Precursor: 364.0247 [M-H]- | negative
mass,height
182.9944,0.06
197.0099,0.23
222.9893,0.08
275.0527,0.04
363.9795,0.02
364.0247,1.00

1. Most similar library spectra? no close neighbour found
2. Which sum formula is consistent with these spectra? C14H12Cl2F3N3O
3. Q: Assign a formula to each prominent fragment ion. 222.9893 C7H3ClF3N2O-, 197.0099 C6H5ClF3N2-, 182.9944 C5H3ClF3N2-
4. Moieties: amide, benzene ring, pyrazole, trifluoromethyl, aryl chloride
5. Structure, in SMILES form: Cc1cccc(NC(=O)Cn2nc(C(F)(F)F)c(Cl)c2C)c1Cl
6. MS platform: Orbitrap ID-X
7. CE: 20% (normalized)
